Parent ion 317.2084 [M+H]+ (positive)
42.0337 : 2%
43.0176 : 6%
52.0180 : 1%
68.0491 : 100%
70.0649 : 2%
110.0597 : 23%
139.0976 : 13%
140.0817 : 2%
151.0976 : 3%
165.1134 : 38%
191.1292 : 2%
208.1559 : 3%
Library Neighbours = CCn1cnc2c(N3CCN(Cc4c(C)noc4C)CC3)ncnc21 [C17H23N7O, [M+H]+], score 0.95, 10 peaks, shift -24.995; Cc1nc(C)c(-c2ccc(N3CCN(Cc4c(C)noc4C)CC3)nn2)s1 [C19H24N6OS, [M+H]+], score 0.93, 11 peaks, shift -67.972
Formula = C16H24N6O
Fragments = 165.1134 C8H13N4+; 151.0976 C7H11N4+; 139.0976 C6H11N4+; 110.0597 C6H8NO+; 68.0491 C4H6N+
Smiles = Cc1noc(C)c1CN1CCN(c2nccc(N(C)C)n2)CC1
Instrument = Orbitrap ID-X
Collision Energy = NCE 60
